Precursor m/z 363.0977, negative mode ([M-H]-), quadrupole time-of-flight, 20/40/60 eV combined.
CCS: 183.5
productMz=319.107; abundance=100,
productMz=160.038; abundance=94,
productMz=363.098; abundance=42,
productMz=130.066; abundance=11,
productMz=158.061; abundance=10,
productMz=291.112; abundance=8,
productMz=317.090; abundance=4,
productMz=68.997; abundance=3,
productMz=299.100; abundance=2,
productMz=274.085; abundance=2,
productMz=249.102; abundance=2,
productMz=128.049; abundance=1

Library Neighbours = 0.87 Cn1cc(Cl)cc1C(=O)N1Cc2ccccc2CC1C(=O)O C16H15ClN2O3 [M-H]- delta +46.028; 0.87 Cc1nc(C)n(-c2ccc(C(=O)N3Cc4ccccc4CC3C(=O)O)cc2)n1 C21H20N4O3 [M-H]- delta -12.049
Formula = C18H15F3N2O3
Fragments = 319.107 C17H14F3N2O-, 160.038 C7H5F3N-, 130.066 C9H8N-
Neutral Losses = CO2 (carbon dioxide) to 319.107
Smiles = Cc1nc(C(F)(F)F)ccc1C(=O)N1Cc2ccccc2CC1C(=O)O
Name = 2-[2-methyl-6-(trifluoromethyl)pyridine-3-carbonyl]-1,2,3,4-tetrahydroisoquinoline-3-carboxylic acid
